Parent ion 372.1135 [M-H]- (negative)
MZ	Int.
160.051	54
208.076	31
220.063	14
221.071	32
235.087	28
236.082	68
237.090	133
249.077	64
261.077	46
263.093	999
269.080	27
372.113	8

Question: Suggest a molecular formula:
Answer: C17H19N5O3S
Question: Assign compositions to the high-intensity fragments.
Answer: 263.093 C15H11N4O-, 249.077 C14H9N4O-
Question: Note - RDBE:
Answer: 11
Question: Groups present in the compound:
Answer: sulfonamide; benzene ring; pyrazole; pyrimidine
Question: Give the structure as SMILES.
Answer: c1c(-c2ccccc2)[nH]n2c(=O)c3c(nc12)CN(S(=O)(=O)N(C)C)CC3
Question: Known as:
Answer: N~6~,N~6~-DIMETHYL-9-OXO-2-PHENYL-5,7,8,9-TETRAHYDROPYRAZOLO[1,5-A]PYRIDO[3,4-D]PYRIMIDINE-6(1H)-SULFONAMIDE
Question: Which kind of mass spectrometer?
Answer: Orbitrap ID-X
Question: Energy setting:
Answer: 60% (normalized)
